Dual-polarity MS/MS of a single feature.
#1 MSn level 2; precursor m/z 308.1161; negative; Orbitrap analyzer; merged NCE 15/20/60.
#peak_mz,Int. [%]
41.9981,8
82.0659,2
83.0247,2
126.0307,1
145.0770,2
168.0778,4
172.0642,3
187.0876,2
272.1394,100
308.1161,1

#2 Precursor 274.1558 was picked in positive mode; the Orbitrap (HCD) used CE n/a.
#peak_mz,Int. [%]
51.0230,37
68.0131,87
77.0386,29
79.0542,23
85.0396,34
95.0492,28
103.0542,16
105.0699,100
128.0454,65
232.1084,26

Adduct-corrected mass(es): 273.1467 from 308.1161 as [M+Cl]-, 273.1485 from 274.1558 as [M+H]+.
Which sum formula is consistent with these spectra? C15H19N3O2
Assign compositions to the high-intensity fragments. from the [M+Cl]- precursor, 272.1394 C15H18N3O2-; 168.0778 C7H10N3O2-; 41.9981 CNO-
Assigned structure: CC(Nc1cc(=O)n(C(C)C)c(=O)[nH]1)c1ccccc1
So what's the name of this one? Mavacamten
